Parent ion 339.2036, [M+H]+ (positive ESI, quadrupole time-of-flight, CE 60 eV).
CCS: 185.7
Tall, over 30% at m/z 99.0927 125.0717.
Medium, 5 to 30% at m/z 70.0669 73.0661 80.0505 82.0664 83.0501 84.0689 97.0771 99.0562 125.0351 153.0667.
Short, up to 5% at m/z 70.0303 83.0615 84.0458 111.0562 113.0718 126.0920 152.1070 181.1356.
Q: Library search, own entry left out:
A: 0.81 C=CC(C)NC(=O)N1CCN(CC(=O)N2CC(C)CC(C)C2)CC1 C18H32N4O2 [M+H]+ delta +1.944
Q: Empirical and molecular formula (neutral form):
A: C16H26N4O4
Q: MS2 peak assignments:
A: 153.0667 C7H9N2O2+, 125.0717 C6H9N2O+, 125.0351 C5H5N2O2+, 99.0927 C5H11N2+, 84.0689 C4H8N2+, 83.0501 C5H7O+, 82.0664 C5H8N+, 70.0669 C4H8N+
Q: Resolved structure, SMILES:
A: COC(C)(C)CC(=O)N1CCN(CC(=O)Nc2cc(C)on2)CC1
